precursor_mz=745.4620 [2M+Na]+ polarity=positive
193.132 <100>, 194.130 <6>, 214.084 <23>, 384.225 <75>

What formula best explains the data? C20H31N3O3. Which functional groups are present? methoxy, tertiary amine, urea, benzene ring, morpholine, pyrrolidine. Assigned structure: COc1ccc(C)cc1CCNC(=O)N1CCCC1CN1CCOCC1. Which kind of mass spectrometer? Bruker timsTOF Pro 2. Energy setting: 60 eV. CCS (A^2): 271.1.
